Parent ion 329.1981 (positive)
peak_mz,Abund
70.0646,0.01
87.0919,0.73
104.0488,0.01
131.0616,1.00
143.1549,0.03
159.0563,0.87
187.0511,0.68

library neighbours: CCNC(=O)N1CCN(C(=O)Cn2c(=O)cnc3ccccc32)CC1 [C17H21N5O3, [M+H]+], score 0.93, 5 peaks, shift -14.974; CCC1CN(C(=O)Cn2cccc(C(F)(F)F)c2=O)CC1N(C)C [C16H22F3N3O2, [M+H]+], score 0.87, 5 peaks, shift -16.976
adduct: [M+H]+
neutral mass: 328.1899
formula: C18H24N4O2
groups: amide, tertiary amine, benzene ring, piperazine
smiles: CC(C)(C)N1CCN(C(=O)Cn2c(=O)cnc3ccccc32)CC1
instrument: Bruker timsTOF Pro 2
collision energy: 40 eV
ccs: 173.6
